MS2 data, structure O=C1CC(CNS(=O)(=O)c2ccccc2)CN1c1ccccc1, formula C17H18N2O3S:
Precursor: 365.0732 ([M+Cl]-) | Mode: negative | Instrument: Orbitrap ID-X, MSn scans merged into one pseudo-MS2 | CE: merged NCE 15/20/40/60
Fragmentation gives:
m/z 156.012(100) (C6H6NO2S-) | 329.096(68) (C17H17N2O3S-) | 92.051(43) (C6H6N-) | 78.973(17) (HNO2S-) | 79.981(9) (H2NO2S-) | 61.970(8) (NOS-) | 141.001(6) (C6H5O2S-) | 63.962(6) (O2S-).
